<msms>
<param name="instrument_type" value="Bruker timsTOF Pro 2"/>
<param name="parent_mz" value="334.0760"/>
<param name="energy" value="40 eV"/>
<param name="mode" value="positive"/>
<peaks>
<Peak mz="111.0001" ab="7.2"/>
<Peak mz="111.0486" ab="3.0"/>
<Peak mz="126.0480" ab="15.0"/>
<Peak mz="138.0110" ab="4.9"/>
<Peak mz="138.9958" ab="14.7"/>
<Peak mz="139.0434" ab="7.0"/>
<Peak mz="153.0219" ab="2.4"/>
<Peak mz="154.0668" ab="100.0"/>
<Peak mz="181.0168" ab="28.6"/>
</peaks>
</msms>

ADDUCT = [M+H]+
FORMULA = C16H13ClFN3O2
FRAGMENTS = 181.0168 C8H6ClN2O+; 154.0668 C8H9FNO+; 111.0486 C6H6FN+; 111.0001 C6H4Cl+
NAME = N-{[5-(4-chlorophenyl)-1,3,4-oxadiazol-2-yl]methyl}-3-fluoro-5-methoxyaniline
SMILES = COc1cc(F)cc(NCc2nnc(-c3ccc(Cl)cc3)o2)c1
